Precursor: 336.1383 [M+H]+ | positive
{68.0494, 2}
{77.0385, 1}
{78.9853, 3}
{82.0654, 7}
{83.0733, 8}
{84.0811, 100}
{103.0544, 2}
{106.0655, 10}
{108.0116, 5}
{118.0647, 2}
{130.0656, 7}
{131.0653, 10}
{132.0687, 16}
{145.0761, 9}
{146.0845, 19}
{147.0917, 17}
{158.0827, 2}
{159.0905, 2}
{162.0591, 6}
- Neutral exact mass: 335.1304
- Which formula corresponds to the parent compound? C16H21N3O3S
- Proposed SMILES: Cn1ccc2ccc(NC(=O)C3CCCN(S(C)(=O)=O)C3)cc21
- Which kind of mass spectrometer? Bruker timsTOF Pro 2
- Energy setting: 60 eV
- Collision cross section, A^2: 176.1
